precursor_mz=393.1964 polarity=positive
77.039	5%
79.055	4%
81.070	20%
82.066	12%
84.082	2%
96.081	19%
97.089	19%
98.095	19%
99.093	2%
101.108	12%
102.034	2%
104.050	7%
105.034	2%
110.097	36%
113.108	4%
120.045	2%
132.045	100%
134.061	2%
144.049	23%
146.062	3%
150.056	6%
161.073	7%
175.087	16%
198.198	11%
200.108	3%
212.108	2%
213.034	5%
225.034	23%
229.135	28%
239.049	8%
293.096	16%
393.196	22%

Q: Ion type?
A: [M+H]+
Q: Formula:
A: C19H28N4O3S
Q: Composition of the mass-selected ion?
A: C19H29N4O3S+
Q: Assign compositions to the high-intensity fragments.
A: 293.096 C14H17N2O3S+, 144.049 C6H10NOS+, 132.045 C8H6NO+, 110.097 C7H12N+, 98.095 C6H12N+, 97.089 C6H11N+, 96.081 C6H10N+, 81.070 C6H9+
Q: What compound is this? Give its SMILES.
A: c1cccc2onc(CS(=O)(=O)N3CCCCC(N4CCN(C)CC4)C3)c12
Q: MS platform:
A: Bruker timsTOF Pro 2
Q: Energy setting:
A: 40 eV
Q: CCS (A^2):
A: 185.0
